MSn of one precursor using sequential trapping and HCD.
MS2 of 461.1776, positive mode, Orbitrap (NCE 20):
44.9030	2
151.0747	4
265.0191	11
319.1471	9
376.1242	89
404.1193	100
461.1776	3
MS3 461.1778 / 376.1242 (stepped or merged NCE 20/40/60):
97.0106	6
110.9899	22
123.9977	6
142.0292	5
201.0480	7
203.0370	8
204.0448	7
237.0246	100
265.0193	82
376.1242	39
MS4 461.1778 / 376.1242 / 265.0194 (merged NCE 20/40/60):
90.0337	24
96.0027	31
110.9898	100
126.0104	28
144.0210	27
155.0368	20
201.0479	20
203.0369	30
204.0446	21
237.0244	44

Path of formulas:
C23H30ClN4O2S+, minus C4H7NO gives C19H23ClN3OS+, minus C7H13N gives C12H10ClN2OS+
- What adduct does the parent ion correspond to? [M+H]+
- What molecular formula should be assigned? C23H29ClN4O2S
- 2D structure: Cc1ncc(Cl)cc1NCc1ccc(C(=O)NC(CC2CCCC2)C(=O)NC2CC2)s1
